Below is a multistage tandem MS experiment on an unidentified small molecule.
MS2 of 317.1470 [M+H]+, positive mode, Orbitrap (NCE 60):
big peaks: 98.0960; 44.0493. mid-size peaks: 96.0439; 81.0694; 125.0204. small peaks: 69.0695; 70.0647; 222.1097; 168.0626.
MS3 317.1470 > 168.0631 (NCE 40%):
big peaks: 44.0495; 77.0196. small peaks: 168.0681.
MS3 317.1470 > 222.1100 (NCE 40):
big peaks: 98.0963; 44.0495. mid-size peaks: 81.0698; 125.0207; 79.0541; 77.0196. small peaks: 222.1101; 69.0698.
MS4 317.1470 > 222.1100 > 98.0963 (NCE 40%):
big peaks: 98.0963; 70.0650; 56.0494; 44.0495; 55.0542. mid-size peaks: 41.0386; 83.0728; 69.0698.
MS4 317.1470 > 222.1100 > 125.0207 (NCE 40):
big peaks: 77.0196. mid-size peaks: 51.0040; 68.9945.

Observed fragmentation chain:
C15H20F3N2O2+ -(C9H11NO)-> C6H9F3NO+
C15H20F3N2O2+ -(C5H5NO)-> C10H15F3NO+ -(C4H3F3O)-> C6H12N+
C15H20F3N2O2+ -(C5H5NO)-> C10H15F3NO+ -(C6H11N)-> C4H4F3O+
FORMULA	C15H19F3N2O2
SMILES	O=C(CCC(F)(F)F)N1CCCC(COc2ccncc2)C1
